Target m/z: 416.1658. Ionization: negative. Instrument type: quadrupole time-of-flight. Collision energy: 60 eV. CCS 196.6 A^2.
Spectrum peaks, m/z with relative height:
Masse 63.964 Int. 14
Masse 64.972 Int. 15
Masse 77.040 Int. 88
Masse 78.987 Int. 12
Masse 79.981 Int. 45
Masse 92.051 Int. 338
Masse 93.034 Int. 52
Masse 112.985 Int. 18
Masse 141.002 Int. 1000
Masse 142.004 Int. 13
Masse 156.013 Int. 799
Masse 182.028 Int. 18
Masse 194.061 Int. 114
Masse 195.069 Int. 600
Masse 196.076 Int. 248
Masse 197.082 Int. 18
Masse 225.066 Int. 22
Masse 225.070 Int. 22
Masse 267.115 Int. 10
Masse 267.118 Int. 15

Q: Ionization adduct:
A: [M-H]-
Q: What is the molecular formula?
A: C21H27N3O4S
Q: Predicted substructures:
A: amide; alcohol; tertiary amine; sulfonamide; benzene ring; piperazine
Q: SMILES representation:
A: CCC(CO)N1CCN(S(=O)(=O)c2cccc(C(=O)Nc3ccccc3)c2)CC1
